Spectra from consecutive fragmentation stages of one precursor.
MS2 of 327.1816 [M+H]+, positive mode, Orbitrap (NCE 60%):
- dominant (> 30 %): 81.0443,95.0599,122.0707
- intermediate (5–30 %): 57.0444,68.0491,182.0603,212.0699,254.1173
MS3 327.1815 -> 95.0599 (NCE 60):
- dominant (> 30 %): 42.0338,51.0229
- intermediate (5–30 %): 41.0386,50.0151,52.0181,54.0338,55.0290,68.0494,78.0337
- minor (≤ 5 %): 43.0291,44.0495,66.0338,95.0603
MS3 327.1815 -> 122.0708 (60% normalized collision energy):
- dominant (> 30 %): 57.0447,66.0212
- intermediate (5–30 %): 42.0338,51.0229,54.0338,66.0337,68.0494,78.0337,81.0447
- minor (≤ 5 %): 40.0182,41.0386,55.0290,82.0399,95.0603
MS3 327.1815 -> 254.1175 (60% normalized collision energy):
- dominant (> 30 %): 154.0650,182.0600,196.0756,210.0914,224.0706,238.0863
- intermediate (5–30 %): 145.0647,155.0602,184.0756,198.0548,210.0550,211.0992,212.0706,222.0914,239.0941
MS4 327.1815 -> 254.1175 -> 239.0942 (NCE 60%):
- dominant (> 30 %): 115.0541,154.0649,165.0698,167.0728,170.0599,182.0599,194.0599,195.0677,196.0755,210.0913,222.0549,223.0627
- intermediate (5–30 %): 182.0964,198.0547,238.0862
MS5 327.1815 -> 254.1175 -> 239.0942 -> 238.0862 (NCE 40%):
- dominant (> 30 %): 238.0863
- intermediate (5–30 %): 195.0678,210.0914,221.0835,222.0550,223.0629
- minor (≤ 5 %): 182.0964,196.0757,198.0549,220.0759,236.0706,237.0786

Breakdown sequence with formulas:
C18H23N4O2+ -(C13H16N2O2)-> C5H7N2+
C18H23N4O2+ -(C12H15NO2)-> C6H8N3+
formula	C18H22N4O2
smiles	CNc1nc(C)cc(C(=O)N2CCCCc3c(OC)cccc32)n1
